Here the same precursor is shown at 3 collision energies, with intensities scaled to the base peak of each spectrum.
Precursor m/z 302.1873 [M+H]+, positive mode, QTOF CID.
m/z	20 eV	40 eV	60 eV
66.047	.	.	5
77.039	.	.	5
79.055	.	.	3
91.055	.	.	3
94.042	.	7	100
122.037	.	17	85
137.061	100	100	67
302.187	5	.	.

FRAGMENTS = 137.061 C8H9O2+
FORMULA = C17H23N3O2
SMILES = COc1ccc(CNc2cnn(C3CCCC3)c2C)cc1O
